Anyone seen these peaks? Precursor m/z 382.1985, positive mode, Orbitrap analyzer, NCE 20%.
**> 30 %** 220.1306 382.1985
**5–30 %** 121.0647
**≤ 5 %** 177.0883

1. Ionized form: [M+H]+
2. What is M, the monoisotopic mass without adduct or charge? 381.1913
3. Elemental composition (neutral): C19H23N7O2
4. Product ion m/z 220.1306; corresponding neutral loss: C10H10O2
5. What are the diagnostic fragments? 121.0647 = methoxybenzyl
6. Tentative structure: C1CN(c2ncnc3c2nnn3C)CCN1C(=O)CCc1ccc(OC)cc1
